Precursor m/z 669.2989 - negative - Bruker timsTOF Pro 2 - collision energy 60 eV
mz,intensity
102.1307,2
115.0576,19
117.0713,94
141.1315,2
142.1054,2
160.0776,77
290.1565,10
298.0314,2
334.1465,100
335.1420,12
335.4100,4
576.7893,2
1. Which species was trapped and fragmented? [2M-H]-
2. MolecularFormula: C21H21NO3
3. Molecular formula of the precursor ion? C42H41N2O6-
4. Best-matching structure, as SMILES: c1ccc(C(=O)N2CC(C(=O)O)C(c3ccccc3)C2)c2c1CCC2
